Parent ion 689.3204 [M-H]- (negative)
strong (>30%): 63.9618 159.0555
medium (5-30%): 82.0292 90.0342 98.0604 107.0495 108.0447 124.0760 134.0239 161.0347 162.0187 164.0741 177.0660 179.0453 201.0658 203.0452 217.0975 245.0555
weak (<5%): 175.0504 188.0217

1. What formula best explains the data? C34H50N4O9S
2. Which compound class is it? Phenylpropanoids and polyketides / Macrolide lactams
3. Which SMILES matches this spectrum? CCN(CC)CCS(=O)(=O)C1CCN2C(=O)c3coc(n3)CC(=O)CC(O)C=C(C)C=CCNC(=O)C=CC(C)C(C(C)C)OC(=O)C12
4. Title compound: Dalfopristin
5. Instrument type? Orbitrap ID-X
6. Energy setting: NCE 60
